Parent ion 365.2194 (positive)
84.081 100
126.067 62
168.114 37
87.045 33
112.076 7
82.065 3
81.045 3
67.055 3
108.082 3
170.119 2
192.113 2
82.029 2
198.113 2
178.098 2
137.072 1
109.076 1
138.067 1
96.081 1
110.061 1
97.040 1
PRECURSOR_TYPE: [M+H]+
What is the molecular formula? C18H28N4O4
Precursor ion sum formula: C18H29N4O4+
What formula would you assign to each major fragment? 168.114 C8H14N3O+, 126.067 C5H8N3O+, 112.076 C6H10NO+, 87.045 C4H7O2+, 84.081 C5H10N+, 82.065 C5H8N+, 81.045 C4H5N2+, 67.055 C5H7+
Structurally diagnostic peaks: 84.081 = tetrahydropyridinium (piperidine type)
Present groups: amide; piperidine
Elucidated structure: CC(C)N(C)c1cnn(C2CCCN(C(=O)C3COCCO3)C2)c(=O)c1
What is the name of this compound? 2-[1-(1,4-dioxane-2-carbonyl)piperidin-3-yl]-5-[methyl(propan-2-yl)amino]-2,3-dihydropyridazin-3-one
Instrument: Bruker timsTOF Pro 2
Which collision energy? 60 eV
CCS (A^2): 190.1
